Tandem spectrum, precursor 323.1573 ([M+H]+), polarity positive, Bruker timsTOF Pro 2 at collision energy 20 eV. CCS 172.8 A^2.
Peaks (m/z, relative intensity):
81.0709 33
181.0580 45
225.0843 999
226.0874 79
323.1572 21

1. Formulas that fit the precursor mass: C17H20F2N2O2 (+2.3 ppm), C15H25F2O3P (-2.8 ppm), C12H20F6N2O (+6.3 ppm), C15H28FO2PS (-9.8 ppm); 37 CHNOPSFCl formulas within 10 ppm
2. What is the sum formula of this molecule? C17H20F2N2O2
3. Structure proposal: N#Cc1c(C(F)F)cccc1N1CCOC2(CCOCC2)CC1
4. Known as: 2-(difluoromethyl)-6-{3,7-dioxa-10-azaspiro[5.6]dodecan-10-yl}benzonitrile
